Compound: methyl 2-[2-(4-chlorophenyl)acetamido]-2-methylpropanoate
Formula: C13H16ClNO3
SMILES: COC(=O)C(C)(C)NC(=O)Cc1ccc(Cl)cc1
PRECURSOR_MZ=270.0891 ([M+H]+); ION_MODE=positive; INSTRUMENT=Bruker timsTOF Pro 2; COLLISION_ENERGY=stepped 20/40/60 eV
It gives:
# m/e | Int. (%) | ion
89.0391 | 10 | C7H5+
90.0466 | 4 | C7H6+
99.0000 | 7 | 
118.0866 | 34 | C5H12NO2+
125.0159 | 100 | C7H6Cl+
210.0685 | 17 | C11H13ClNO+
238.0636 | 2 | C12H13ClNO2+
Collision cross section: 158.3
